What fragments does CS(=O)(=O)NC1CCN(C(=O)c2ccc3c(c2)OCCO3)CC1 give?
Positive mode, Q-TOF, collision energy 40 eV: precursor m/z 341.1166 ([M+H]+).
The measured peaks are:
**mid-size peaks [5–30 %]** 107.013 [C6H3O2+] 135.045 [C8H7O2+]
**big peaks [> 30 %]** 163.040 [C9H7O3+]
